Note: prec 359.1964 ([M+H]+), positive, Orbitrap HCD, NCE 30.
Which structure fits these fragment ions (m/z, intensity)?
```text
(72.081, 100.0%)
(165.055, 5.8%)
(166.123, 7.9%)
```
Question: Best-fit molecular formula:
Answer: C20H26N2O4
Question: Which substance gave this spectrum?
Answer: Itopride
Question: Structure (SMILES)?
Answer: COc1ccc(C(=O)NCc2ccc(OCCN(C)C)cc2)cc1OC
